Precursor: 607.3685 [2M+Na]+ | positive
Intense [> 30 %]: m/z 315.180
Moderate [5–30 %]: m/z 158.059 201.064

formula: C15H24N4O2
rdbe: 6
smiles: N(Cc1c(C)cc(C)[nH]c1=O)C(=O)N1CCN(CC)CC1
instrument: Bruker timsTOF Pro 2
collision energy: stepped 20/40/60 eV
ccs: 256.4
